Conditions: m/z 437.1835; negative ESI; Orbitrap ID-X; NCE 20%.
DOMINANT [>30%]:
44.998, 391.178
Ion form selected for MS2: [M+HCOO]-. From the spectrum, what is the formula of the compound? C22H24N4O3. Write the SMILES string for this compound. CN(Cc1ccc(C(=O)NC2CC2)cc1)C(=O)c1cccc(N2CCNC2=O)c1.
